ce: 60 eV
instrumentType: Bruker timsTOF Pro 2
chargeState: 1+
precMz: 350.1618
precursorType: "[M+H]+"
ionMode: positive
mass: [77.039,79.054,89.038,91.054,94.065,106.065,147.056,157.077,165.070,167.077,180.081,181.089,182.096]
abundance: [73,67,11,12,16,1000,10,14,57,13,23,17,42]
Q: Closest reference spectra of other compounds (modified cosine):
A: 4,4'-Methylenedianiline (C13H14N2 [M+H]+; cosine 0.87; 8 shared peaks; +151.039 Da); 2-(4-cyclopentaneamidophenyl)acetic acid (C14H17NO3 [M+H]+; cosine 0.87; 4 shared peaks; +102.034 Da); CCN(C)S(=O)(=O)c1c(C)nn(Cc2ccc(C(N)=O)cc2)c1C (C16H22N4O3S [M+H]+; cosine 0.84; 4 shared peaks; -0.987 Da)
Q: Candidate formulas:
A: C19H19N5O2 (+1.9 ppm), C10H25ClFN5O5 (+4.9 ppm), C14H19F4N5O (+5.6 ppm); 55 CHNOPSFCl formulas within 10 ppm
Q: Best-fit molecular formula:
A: C19H19N5O2
Q: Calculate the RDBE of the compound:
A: 13
Q: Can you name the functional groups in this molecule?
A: amide, urea, benzene ring, pyrazole
Q: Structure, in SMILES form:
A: NC(=O)Nc1ccc(CNC(=O)C(c2ccccc2)n2cccn2)cc1
